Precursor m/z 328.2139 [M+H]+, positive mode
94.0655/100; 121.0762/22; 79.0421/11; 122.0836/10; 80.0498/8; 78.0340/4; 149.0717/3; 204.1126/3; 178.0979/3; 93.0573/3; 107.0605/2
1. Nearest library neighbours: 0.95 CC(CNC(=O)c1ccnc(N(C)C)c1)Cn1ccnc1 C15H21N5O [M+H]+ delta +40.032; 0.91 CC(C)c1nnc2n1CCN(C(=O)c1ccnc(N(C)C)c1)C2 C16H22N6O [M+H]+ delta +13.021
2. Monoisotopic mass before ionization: 327.2059
3. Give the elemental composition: C18H25N5O
4. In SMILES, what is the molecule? Cc1cc(C)n(C2CCCN(C(=O)c3ccnc(N(C)C)c3)C2)n1
5. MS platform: Bruker timsTOF Pro 2
6. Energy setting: 60 eV
7. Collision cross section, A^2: 181.2
